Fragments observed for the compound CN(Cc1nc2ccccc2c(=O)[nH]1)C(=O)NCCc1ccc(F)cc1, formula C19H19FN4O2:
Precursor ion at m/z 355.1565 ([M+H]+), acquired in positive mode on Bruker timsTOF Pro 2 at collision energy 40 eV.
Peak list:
strong (>30%): 147.0559
medium (5-30%): 190.0980 [C10H12N3O+] 159.0557 [C9H7N2O+] 216.0777 [C11H10N3O2+]
weak (<5%): 129.0452 [C8H5N2+] 132.0445
CCS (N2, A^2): 177.3
